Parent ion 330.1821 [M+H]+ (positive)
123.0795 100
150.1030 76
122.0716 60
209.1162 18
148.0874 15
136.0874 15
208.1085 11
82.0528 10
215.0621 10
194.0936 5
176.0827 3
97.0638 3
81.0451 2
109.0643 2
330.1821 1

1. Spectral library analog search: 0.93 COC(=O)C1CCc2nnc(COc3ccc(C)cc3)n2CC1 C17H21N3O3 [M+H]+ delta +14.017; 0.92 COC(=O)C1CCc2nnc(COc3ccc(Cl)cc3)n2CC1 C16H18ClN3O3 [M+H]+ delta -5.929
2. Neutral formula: C18H23N3O3
3. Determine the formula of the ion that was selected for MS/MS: C18H24N3O3+
4. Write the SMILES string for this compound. COC(=O)C1CCc2nnc(COc3cc(C)ccc3C)n2CC1
5. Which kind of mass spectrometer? Bruker timsTOF Pro 2
6. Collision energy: 40 eV
7. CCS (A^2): 182.1
